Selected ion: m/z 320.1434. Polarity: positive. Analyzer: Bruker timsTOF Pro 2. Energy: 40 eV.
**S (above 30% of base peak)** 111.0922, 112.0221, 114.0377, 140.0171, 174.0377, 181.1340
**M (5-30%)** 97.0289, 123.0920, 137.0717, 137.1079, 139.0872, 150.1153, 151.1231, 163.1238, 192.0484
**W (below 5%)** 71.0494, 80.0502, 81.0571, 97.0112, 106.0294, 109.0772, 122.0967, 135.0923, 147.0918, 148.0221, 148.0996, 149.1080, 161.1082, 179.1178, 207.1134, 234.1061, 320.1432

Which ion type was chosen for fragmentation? [M+H]+
Determine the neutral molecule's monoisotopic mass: 319.1354
Possible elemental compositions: C16H18F5N (+0.6 ppm), C16H21N3O2S (+2.1 ppm), C21H18FNO (-3.5 ppm), C13H19F2N3O4 (+5.5 ppm); 43 CHNOPSFCl formulas within 10 ppm
Predicted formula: C16H21N3O2S
Report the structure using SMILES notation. C(=O)(Nc1cscc1C)C1CCOC1c1c(C)nn(C)c1C
